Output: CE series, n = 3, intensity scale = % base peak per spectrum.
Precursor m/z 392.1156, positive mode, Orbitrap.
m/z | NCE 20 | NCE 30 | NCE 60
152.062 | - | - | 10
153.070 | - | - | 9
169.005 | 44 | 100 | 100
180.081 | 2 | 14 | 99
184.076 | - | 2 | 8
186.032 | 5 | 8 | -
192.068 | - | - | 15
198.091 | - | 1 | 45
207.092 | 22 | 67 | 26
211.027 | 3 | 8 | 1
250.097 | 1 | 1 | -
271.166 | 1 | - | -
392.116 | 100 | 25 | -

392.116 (C22H19ClN3O2+) rules the low-energy spectrum, and 169.005 (C8H6ClO2+) rules the high-energy one.
Adduct: [M+H]+
Fragments: 207.092 C14H11N2+; 192.068 C13H8N2+; 180.081 C13H10N+; 169.005 C8H6ClO2+
Formula: C22H18ClN3O2
Smiles: COc1ccc(Cl)cc1C(=O)NN=Cc1ccc2c(c1)c1ccccc1n2C
